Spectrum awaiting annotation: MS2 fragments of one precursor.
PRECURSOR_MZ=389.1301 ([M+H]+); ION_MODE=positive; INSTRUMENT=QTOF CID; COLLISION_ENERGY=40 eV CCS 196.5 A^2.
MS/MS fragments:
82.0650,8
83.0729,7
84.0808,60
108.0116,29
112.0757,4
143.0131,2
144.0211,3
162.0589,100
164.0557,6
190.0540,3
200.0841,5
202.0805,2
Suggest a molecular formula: C17H25ClN2O4S
Output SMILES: CC(C)COc1ccc(NC(=O)C2CCN(S(C)(=O)=O)CC2)cc1Cl
